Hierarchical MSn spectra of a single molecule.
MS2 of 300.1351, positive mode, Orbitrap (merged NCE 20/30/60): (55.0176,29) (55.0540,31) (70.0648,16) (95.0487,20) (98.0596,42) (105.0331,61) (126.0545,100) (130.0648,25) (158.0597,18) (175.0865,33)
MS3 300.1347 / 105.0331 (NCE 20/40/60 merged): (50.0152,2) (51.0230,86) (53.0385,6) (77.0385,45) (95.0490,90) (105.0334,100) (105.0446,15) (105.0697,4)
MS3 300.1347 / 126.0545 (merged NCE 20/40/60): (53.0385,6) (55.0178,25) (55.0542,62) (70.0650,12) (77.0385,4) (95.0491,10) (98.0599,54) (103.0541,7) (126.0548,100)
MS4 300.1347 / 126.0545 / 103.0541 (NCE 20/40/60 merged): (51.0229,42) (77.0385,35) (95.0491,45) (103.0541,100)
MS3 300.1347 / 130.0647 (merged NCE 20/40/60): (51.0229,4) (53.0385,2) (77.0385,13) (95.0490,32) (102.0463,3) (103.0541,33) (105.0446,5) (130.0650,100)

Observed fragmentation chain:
C16H18N3O3+, minus C10H10N2O gives C6H8NO2+
C16H18N3O3+, minus C7H10N2O3 gives C9H8N+
Question: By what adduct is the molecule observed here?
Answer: [M+H]+
Question: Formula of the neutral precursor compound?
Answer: C16H17N3O3
Question: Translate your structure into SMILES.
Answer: Cc1noc(-c2ccccc2)c1NC(=O)C1CCNC(=O)C1
